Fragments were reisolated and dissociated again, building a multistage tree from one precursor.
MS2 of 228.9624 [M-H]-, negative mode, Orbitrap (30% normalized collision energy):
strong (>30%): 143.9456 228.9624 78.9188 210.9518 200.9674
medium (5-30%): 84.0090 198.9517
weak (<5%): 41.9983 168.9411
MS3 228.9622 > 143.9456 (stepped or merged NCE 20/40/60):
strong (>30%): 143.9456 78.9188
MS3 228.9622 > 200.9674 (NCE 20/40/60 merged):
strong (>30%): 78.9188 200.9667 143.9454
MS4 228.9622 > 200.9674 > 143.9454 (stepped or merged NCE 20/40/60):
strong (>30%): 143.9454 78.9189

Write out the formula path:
C7H6BrN2O2- -(C3H3NO2)-> C4H3BrN-
C7H6BrN2O2- -(CO)-> C6H6BrN2O- -(C2H3NO)-> C4H3BrN-
{"formula": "C7H7BrN2O2", "class": "Organic acids and derivatives > Carboxylic acids and derivatives", "smiles": "O=C1NCC(O)n2cc(Br)cc21", "name": "Mukanadin C", "reported_from": "Agelas nakamurai"}
